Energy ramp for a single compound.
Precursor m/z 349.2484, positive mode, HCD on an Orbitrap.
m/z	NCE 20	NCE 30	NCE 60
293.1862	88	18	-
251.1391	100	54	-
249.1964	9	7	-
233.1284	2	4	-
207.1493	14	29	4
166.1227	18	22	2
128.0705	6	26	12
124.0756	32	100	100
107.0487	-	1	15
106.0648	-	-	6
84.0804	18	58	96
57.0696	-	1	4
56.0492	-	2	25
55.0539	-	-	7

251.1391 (C13H19N2O3+) is most intense at low collision energy but is overtaken by 124.0756 (C7H10NO+) at high collision energy.
{"adduct": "[M+H]+", "fragments": "293.1862 C16H25N2O3+; 251.1391 C13H19N2O3+; 207.1493 C12H19N2O+; 166.1227 C10H16NO+; 128.0705 C6H10NO2+; 124.0756 C7H10NO+; 107.0487 C7H7O+; 84.0804 C5H10N+", "formula": "C20H32N2O3", "smiles": "Cc1cc(N)c(OC(C)C)cc1C1CCN(C(=O)OC(C)(C)C)CC1"}
